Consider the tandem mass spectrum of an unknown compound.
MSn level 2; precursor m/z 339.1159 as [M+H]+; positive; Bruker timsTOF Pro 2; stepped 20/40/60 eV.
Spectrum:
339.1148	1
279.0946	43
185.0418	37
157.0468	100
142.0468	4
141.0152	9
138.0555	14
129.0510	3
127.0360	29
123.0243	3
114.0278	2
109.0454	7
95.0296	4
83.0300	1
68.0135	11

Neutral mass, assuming [M+H]+: 339.1159 - 1.0073 = 338.1086 Da.
Taking C16H16F2N2O4 from the 82 candidates at 10 ppm (+2.4 ppm error, RDBE 9).
Subformula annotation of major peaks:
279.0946 C14H13F2N2O2+, loss of C2H4O2
185.0418 C9H7F2O2+, loss of C7H10N2O2
157.0468 C8H7F2O+, loss of C8H10N2O3
142.0468 C7H6F2N+, loss of C9H11NO4
141.0152 C7H3F2O+, loss of C9H14N2O3
138.0555 C7H8NO2+, loss of C9H9F2NO2
127.0360 C7H5F2+, loss of C9H12N2O4
95.0296 C6H4F+, loss of C10H13FN2O4
68.0135 C3H2NO+, loss of C13H15F2NO3
Parts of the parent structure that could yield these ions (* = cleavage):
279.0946 *C(NC(=O)c1cc(C(C)C)no1)c1ccc(F)cc1F
185.0418 *C(C(=O)OC)c1ccc(F)cc1F
157.0468 *C(=O)C(*)c1ccc(F)cc1F
142.0468 *NC(*)c1ccc(F)cc1F
Identified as COC(=O)C(NC(=O)c1cc(C(C)C)no1)c1ccc(F)cc1F (molecular formula C16H16F2N2O4).
Heads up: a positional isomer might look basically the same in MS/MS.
